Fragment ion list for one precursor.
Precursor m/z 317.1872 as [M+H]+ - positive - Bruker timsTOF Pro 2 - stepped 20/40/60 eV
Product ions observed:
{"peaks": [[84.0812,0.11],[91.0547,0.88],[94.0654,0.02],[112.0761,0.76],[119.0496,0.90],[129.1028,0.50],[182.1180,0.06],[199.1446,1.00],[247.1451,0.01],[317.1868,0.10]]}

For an [M+H]+ ion, the uncharged species has mass 317.1872 - 1.0073 = 316.1799 Da.
For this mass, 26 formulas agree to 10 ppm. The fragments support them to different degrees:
C18H24N2O3 +3.9 ppm, 100%
C12H25N6O2P +7.2 ppm, 100%
C11H21FN8O2 +8.8 ppm, 100%
Candidate C18H24N2O3 preferred (+3.9 ppm, RDBE 8); candidates such as C12H25N6O2P achieve the same coverage only with more heteroatom kinds.
Annotated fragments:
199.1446 C10H19N2O2+, loss of C8H6O
129.1028 C6H13N2O+, loss of C12H12O2
119.0496 C8H7O+, loss of C10H18N2O2
112.0761 C6H10NO+, loss of C12H15NO2
91.0547 C7H7+, loss of C11H18N2O3; benzyl/tropylium
Rough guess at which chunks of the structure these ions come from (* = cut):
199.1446 *NC(=O)C1CCN(C(=O)C(C)C)CC1
129.1028 *NC(=O)C1CCN(*)CC1
119.0496 *C1COc2ccccc21
Output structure CC(C)C(=O)N1CCC(C(=O)NC2COc3ccccc32)CC1, formula C18H24N2O3.
